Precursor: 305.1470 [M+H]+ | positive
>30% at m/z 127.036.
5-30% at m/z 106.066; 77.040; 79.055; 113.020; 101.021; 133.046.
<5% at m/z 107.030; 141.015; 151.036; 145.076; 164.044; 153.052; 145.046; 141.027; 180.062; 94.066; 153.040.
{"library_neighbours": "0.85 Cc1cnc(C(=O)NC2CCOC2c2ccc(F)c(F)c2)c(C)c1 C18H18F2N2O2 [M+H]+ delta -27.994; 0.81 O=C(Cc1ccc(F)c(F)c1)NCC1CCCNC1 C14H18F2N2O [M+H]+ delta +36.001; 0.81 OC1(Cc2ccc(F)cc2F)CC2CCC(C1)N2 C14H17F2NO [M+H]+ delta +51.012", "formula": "C17H18F2N2O", "smiles": "Cc1ccc(CNC2CCOC2c2ccc(F)c(F)c2)nc1", "name": "2-(3,4-difluorophenyl)-N-[(5-methylpyridin-2-yl)methyl]oxolan-3-amine", "instrument": "Bruker timsTOF Pro 2", "collision_energy": "60 eV", "ccs": "165.8"}
